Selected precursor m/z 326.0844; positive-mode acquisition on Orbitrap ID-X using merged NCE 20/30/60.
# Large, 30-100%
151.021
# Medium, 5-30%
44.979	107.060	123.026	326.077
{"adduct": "[M+H]+", "neutral_mass": "325.0773", "candidate_formulas": "C18H15NO3S (-0.4 ppm), C16H9F2N5O (-1.2 ppm), C11H21ClN3O2PS (-2.9 ppm); 35 CHNOPSFCl formulas within 5 ppm", "formula": "C18H15NO3S", "smiles": "CSc1ccccc1C(=O)OCc1cc(-c2ccccc2)on1"}
